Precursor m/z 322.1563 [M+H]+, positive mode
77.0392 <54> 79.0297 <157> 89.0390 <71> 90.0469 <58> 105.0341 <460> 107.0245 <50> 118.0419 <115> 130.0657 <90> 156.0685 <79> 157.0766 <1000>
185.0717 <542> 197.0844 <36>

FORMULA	C19H19N3O2
PRECURSOR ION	C19H20N3O2+
DIAGNOSTIC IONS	105.0341 = benzoyl; 77.0392 = phenyl
SMILES	CCOc1ccccc1NC(=O)c1ccc(Cn2cccn2)cc1
INSTRUMENT	Bruker timsTOF Pro 2
COLLISION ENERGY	40 eV
CCS	180.9
